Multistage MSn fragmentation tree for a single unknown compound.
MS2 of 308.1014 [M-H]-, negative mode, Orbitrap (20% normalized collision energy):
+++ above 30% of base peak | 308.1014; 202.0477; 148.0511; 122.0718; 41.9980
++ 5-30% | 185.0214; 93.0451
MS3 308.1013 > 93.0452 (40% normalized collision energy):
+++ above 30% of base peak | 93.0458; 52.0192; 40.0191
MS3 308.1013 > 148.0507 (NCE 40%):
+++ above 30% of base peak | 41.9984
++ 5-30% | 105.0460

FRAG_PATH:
C15H13F3N3O- -(C10H8F3NO)-> C5H5N2-
C15H13F3N3O- -(C8H7F3)-> C7H6N3O-
{"formula": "C15H14F3N3O", "smiles": "O=C(Cc1cccc(C(F)(F)F)c1)N1CCc2nc[nH]c2C1", "name": "1-{1H,4H,5H,6H,7H-IMIDAZO[4,5-C]PYRIDIN-5-YL}-2-[3-(TRIFLUOROMETHYL)PHENYL]ETHAN-1-ONE"}
